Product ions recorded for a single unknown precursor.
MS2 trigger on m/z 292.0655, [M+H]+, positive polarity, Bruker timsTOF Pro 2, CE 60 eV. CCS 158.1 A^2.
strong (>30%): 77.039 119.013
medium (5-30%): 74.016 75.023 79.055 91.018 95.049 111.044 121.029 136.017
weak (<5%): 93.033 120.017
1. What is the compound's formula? C11H14FNO5S
2. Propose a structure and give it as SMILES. c1(C(=O)O)ccc(S(=O)(=O)N(C)CCF)c(OC)c1
